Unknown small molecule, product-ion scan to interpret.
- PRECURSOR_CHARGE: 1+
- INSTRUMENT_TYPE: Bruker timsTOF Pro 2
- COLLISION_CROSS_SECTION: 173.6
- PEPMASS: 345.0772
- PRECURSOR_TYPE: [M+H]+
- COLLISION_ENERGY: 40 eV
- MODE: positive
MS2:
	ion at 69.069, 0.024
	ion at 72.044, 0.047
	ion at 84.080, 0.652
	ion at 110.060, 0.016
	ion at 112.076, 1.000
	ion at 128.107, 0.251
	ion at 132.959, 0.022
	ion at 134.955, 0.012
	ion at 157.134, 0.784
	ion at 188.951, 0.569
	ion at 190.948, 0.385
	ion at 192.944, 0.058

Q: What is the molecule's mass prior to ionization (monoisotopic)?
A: 344.0694
Q: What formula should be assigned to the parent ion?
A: C15H19Cl2N2O3+
Q: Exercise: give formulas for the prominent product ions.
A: 188.951 C7H3Cl2O2+, 157.134 C8H17N2O+, 128.107 C7H14NO+, 112.076 C6H10NO+, 84.080 C5H10N+
Q: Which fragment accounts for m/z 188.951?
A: C7H3Cl2O2+
Q: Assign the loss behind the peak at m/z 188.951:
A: C8H16N2O
Q: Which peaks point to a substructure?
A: 84.080 = tetrahydropyridinium (piperidine type)
Q: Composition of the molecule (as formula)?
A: C15H18Cl2N2O3
Q: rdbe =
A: 7
Q: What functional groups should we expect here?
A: amide, phenol, benzene ring, piperidine, aryl chloride
Q: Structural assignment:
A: CN(C)C(=O)C1CCCN(C(=O)c2c(O)cc(Cl)cc2Cl)C1
Q: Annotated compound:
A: 1-(2,4-dichloro-6-hydroxybenzoyl)-N,N-dimethylpiperidine-3-carboxamide
